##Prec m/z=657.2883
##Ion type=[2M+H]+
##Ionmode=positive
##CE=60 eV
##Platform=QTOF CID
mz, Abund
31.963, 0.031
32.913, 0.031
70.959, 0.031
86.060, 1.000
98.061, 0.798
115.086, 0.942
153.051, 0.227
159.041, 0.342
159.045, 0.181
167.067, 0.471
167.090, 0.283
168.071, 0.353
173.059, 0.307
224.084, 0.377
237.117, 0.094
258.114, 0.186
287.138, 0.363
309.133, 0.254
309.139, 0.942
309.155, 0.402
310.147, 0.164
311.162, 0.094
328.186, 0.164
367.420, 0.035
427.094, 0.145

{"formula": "C16H19F3N2O2", "smiles": "CC(CC(=O)N1CCNC(=O)CC1)c1ccc(C(F)(F)F)cc1", "name": "1-{3-[4-(trifluoromethyl)phenyl]butanoyl}-1,4-diazepan-5-one"}
